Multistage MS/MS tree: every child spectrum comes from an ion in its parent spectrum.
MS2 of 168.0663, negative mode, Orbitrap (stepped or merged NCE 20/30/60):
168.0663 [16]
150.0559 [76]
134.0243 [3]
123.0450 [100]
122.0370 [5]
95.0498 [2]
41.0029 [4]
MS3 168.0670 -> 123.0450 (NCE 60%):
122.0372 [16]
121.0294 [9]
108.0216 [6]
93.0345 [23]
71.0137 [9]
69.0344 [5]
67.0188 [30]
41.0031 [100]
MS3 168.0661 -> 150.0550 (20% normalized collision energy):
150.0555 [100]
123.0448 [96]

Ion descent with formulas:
C8H10NO3- -(CH3NO)-> C7H7O2-
C8H10NO3- -(H2O)-> C8H8NO2-
{"adduct": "[M-H]-", "formula": "C8H11NO3", "np_class": "Alkaloids > Tyrosine alkaloids > Phenylethylamines", "name": "norepinephrine", "smiles": "NCC(O)c1ccc(O)c(O)c1"}
